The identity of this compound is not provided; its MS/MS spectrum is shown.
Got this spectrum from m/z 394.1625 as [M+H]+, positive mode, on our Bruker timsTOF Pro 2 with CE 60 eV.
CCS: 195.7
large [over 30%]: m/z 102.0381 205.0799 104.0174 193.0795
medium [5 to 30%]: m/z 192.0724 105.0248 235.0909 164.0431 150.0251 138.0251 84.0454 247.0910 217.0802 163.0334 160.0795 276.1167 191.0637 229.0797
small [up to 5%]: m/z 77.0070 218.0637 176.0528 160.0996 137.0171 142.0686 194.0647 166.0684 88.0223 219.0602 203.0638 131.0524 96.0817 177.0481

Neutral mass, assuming [M+H]+: 394.1625 - 1.0073 = 393.1552 Da.
113 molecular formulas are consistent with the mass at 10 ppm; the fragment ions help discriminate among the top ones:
C14H22F3N7OS -1.6 ppm, 99%
C19H27N3O2S2 +1.9 ppm, 99%
C11H23N9O5S +2.4 ppm, 94%
C18H29ClFNO3S +2.9 ppm, 96%
Tied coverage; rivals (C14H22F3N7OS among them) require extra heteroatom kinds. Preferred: C19H27N3O2S2, +1.9 ppm, RDBE 8.
Product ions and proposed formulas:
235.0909 C12H15N2OS+, loss of C7H13NOS
205.0799 C11H13N2S+, loss of C8H15NO2S
193.0795 C10H13N2S+, loss of C9H15NO2S
192.0724 C10H12N2S+, loss of C9H16NO2S
105.0248 C3H7NOS+, loss of C16H21N2OS
104.0174 C3H6NOS+, loss of C16H22N2OS
102.0381 C4H8NS+, loss of C15H20N2O2S
Structural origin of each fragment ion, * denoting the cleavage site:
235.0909 *CC(=O)Nc1sc2c(c1C#N)CCCCC2
193.0795 *Nc1sc2c(c1C#N)CCCCC2
192.0724 *Nc1sc2c(c1C#N)CCCCC2
Best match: CC1(C)CS(=O)CCN1CCC(=O)Nc1sc2c(c1C#N)CCCCC2 [C19H27N3O2S2]
